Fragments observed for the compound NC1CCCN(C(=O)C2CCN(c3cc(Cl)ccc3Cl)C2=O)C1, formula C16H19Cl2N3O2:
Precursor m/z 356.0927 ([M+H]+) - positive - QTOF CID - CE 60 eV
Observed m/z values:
strong (>30%): 84.0819 [C5H10N+] 164.0272 [C9H7ClN+] 171.9724 [C7H4Cl2N+] 255.9934 [C11H8Cl2NO2+]
medium (5-30%): 165.0345 200.0036 [C9H8Cl2N+] 221.0257 227.9986 [C10H8Cl2NO+]
CCS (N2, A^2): 182.2
